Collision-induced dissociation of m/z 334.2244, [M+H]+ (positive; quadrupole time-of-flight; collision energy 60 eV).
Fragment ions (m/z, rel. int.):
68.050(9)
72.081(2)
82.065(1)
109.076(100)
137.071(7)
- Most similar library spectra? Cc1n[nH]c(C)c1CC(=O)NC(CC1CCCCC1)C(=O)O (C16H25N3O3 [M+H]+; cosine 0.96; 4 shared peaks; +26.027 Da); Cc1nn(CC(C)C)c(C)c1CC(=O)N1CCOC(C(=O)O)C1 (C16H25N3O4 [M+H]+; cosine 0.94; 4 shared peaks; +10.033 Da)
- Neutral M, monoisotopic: 333.2165
- Proposed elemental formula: C17H27N5O2
- Which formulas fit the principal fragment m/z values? 137.071 C7H9N2O+, 109.076 C6H9N2+, 68.050 C4H6N+
- What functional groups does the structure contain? amide; pyrazole
- Putative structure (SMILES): n1(C(C)C)nc(C)c(CC(=O)NC(c2nc(C)no2)C(C)C)c1C
